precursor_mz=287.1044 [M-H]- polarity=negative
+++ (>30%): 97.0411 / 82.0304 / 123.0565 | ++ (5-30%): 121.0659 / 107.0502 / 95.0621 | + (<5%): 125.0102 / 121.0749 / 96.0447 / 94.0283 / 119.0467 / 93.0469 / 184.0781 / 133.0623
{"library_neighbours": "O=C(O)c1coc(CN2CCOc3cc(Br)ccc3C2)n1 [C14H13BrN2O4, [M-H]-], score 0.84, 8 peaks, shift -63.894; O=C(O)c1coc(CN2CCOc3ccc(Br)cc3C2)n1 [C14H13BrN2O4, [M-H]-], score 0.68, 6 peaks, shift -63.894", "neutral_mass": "288.1110", "formula": "C15H16N2O4", "groups": "carboxylic acid, tertiary amine, benzene ring", "smiles": "Cc1ccc2c(c1)CN(Cc1nc(C(=O)O)co1)CCO2", "name": "2-[(7-methyl-2,3,4,5-tetrahydro-1,4-benzoxazepin-4-yl)methyl]-1,3-oxazole-4-carboxylic acid", "instrument": "Bruker timsTOF Pro 2", "collision_energy": "40 eV", "ccs": "171.3"}
